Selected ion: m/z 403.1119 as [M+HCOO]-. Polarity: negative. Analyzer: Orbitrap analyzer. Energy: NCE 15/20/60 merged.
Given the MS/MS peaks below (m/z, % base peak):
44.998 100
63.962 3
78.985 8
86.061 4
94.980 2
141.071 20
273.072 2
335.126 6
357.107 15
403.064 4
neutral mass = 358.1140
formula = C22H18N2OS
neutral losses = CH2O2 (formic acid from the adduct) to 357.107
rdbe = 15
smiles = O=C(Cc1cccc2ccccc12)NCc1cncc(-c2ccsc2)c1
